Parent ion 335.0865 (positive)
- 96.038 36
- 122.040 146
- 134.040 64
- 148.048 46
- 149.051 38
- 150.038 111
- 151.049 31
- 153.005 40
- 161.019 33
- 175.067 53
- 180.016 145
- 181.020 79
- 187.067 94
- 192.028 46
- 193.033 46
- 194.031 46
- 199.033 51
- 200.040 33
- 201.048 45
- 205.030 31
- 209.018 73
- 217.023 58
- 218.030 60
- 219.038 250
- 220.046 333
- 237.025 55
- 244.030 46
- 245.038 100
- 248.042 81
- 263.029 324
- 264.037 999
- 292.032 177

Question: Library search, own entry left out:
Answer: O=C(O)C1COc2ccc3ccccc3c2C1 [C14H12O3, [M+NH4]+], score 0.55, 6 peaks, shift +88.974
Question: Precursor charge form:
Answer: [M+H]+
Question: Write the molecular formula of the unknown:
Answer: C16H15FN2O3S
Question: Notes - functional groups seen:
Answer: ester; methoxy; benzene ring; imidazole; thiazole; aryl fluoride
Question: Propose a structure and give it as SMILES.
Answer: CCOC(=O)c1sc2nc(-c3ccc(OC)c(F)c3)cn2c1C
Question: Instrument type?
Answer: Bruker timsTOF Pro 2
Question: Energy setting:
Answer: 60 eV
Question: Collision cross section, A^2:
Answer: 179.2
